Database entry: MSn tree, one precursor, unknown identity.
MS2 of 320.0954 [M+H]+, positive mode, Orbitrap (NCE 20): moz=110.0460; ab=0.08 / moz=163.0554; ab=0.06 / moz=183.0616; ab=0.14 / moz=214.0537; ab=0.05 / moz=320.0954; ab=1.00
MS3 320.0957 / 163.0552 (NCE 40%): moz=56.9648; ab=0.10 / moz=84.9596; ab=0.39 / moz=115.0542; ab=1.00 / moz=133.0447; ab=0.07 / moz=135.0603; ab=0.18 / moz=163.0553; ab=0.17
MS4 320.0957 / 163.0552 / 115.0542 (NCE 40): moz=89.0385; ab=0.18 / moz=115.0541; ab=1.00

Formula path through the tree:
C14H12F2N5O2+, minus C4H4FN5O gives C10H8FO+, minus CHFO gives C9H7+
Write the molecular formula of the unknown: C14H11F2N5O2. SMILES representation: FC(F)C1Oc2ccccc2CC1c1nc(-c2ncn[nH]2)no1.
